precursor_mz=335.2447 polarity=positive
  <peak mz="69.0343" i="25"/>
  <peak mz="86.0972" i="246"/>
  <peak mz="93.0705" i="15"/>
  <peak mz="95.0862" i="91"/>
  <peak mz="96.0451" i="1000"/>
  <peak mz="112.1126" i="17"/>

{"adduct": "[M+H]+", "neutral_mass": "334.2369", "candidate_formulas": "C18H30N4O2 (+1.6 ppm), C17H35ClN2O2 (-3.8 ppm), C16H29F3N4 (+9.0 ppm); 14 CHNOPSFCl formulas within 10 ppm", "formula": "C18H30N4O2", "groups": "tertiary amine; urea; piperidine", "smiles": "Cc1ocnc1CNC(=O)NCC1(N2CCCCC2)CCCCC1", "name": "3-[(5-methyl-1,3-oxazol-4-yl)methyl]-1-{[1-(piperidin-1-yl)cyclohexyl]methyl}urea", "instrument": "Bruker timsTOF Pro 2", "collision_energy": "60 eV", "ccs": "179.2"}
